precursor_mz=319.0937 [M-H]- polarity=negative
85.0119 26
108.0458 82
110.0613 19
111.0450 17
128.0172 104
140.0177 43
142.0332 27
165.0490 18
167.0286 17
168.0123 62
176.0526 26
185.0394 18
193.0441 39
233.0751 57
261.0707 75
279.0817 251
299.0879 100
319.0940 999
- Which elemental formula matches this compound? C13H18F2N2O3S
- Identify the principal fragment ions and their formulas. 299.0879 C13H16FN2O3S-; 279.0817 C13H15N2O3S-; 261.0707 C13H13N2O2S-; 233.0751 C12H13N2OS-; 168.0123 C7H6NO2S-; 140.0177 C6H6NOS-; 128.0172 C5H6NOS-; 108.0458 C6H6NO-
- Which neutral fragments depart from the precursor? FH (hydrogen fluoride) to 299.0879
- Which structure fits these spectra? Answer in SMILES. C1CC(NC(=O)Cn2c(C)c(C)sc2=O)C(O)C(F)(F)C1
- What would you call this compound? rac-N-[(1R,2S)-3,3-difluoro-2-hydroxycyclohexyl]-2-(4,5-dimethyl-2-oxo-2,3-dihydro-1,3-thiazol-3-yl)acetamide
- MS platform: Bruker timsTOF Pro 2
- Collision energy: 20/40/60 eV combined
- CCS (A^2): 167.3
